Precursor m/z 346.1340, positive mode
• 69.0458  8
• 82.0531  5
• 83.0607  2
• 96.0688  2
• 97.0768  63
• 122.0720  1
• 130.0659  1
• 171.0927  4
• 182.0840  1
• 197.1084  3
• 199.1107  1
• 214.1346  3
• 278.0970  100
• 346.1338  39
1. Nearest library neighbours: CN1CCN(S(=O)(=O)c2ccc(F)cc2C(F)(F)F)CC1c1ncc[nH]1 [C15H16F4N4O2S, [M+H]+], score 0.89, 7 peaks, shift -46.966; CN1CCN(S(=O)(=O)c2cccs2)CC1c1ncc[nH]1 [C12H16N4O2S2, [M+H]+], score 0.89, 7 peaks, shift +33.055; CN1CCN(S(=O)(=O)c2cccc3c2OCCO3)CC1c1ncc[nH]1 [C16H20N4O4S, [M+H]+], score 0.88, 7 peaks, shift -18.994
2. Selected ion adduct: [M+H]+
3. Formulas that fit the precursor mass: C16H19N5O2S (+2.3 ppm), C17H20N3O3P (+7.2 ppm), C20H21ClFNO (-8.2 ppm), C13H20F5N3S (-8.9 ppm); 67 CHNOPSFCl formulas within 10 ppm
4. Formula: C16H19N5O2S
5. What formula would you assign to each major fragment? 278.0970 C13H16N3O2S+, 97.0768 C5H9N2+, 69.0458 C3H5N2+
6. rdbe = 10
7. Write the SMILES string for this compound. c1(C)cccc(S(=O)(=O)N2CCN(C)C(c3ncc[nH]3)C2)c1C#N
8. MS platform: Bruker timsTOF Pro 2
9. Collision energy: stepped 20/40/60 eV
10. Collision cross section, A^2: 174.3
